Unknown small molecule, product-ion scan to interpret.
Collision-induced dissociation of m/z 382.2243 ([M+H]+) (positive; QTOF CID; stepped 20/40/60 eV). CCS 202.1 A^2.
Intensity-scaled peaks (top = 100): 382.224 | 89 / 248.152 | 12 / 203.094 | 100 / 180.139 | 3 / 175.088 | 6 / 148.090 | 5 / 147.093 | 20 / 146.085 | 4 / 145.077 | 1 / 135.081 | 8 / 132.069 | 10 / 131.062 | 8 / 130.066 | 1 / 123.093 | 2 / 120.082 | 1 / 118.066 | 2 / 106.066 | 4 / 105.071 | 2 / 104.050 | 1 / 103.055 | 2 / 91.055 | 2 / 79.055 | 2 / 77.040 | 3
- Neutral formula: C21H27N5O2
- Canonical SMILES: CCN(C(=O)c1cc(-c2c(C)nn(C)c2C)n[nH]1)C(C)c1cccc(OC)c1
